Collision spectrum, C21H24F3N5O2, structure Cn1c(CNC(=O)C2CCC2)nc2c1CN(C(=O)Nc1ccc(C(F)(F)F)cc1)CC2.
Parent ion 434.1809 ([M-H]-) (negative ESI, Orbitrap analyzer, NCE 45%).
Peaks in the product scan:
Ion m/z	Abund
148.088	999
41.998	627
98.061	581
186.017	469
160.038	326
133.064	206
247.156	132
245.142	103
277.083	65
117.046	63
